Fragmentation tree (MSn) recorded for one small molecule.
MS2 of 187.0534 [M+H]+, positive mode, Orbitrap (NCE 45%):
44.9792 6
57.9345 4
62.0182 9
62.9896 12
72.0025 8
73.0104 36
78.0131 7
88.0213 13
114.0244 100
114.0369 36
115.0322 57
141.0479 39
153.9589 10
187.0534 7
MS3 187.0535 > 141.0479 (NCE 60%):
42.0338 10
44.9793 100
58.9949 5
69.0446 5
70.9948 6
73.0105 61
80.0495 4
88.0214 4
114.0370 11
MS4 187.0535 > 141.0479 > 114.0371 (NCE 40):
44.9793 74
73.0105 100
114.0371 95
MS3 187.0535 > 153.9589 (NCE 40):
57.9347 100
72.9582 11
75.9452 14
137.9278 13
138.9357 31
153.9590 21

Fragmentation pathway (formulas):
C7H11N2O2S+ -(CH2O2)-> C6H9N2S+ -(CHN)-> C5H8NS+
FORMULA: C7H10N2O2S
NAME: 2-[(4-methyl-1,3-thiazol-2-yl)amino]propanoic acid
SMILES: Cc1csc(NC(C)C(=O)O)n1
